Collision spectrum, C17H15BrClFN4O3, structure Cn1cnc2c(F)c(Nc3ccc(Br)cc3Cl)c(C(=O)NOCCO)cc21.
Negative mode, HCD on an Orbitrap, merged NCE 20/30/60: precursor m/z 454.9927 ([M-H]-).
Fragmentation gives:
strong (>30%): 78.9184 392.9545 454.9913
medium (5-30%): 377.9305
